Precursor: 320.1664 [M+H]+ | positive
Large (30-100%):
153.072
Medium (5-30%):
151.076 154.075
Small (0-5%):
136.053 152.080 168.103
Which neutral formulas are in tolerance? C13H26ClN5S (-1.9 ppm), C9H24F2N5O3P (+2.0 ppm), C18H22FNO3 (+2.4 ppm), C16H24F3NS (+3.0 ppm); 26 CHNOPSFCl formulas within 10 ppm. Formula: C18H22FNO3. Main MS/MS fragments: 153.072 C9H10FO+, 151.076 C9H11O2+. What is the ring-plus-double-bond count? 8. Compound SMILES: COc1ccc(C(C)NCc2cccc(OC)c2OC)c(F)c1. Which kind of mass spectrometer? Bruker timsTOF Pro 2. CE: 20 eV. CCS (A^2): 175.1.
